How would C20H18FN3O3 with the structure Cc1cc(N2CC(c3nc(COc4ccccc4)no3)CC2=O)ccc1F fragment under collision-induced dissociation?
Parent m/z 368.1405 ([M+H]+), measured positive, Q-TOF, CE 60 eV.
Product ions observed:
192.083 16
164.088 10
162.072 8
149.069 56
148.057 18
138.072 100
136.056 31
135.049 11
132.045 22
121.076 10
120.045 9
111.061 11
110.053 27
109.045 63
104.050 16
94.066 8
83.030 9
79.055 9
77.039 85
Collision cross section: 181.7
